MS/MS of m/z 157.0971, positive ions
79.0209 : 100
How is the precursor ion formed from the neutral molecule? [M+H]+. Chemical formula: C7H12N2O2. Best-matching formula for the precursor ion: C7H13N2O2+. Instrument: Orbitrap ID-X. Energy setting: NCE 15%.
